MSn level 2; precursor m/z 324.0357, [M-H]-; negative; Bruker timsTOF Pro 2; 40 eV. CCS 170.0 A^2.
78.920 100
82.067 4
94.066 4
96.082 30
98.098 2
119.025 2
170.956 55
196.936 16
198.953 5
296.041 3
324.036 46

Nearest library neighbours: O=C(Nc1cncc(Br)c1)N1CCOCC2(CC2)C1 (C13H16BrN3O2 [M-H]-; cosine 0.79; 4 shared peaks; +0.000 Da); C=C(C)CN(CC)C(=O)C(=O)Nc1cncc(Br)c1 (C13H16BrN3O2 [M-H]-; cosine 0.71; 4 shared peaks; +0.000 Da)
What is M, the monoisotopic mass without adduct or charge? 325.0426
Formula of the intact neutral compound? C13H16BrN3O2
Fragment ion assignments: 170.956 C5H4BrN2-, 96.082 C6H10N-, 78.920 Br-
Any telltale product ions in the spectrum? 78.920 = bromide
Suggested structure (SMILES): CC1CCC(C)N1C(=O)C(=O)Nc1cncc(Br)c1
